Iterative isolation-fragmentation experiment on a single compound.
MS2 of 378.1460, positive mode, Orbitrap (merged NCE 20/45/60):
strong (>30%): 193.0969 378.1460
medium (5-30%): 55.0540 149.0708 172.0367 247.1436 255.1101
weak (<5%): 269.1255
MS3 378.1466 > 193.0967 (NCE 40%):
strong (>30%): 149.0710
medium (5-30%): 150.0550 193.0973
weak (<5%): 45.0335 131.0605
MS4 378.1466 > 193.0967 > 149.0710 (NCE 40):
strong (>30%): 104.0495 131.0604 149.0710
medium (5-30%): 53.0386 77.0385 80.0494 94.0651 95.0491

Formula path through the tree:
C16H25N3NaO4S+ -(C6H12NNaO2S)-> C10H13N2O2+ -(C2H4O)-> C8H9N2O+
{"adduct": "[M+Na]+", "formula": "C16H25N3O4S", "class": "Pyridinecarboxylic acids and derivatives", "smiles": "Cc1cc(C)n(CC2CC2)c(=O)c1C(=O)NCCS(=O)(=O)N(C)C"}
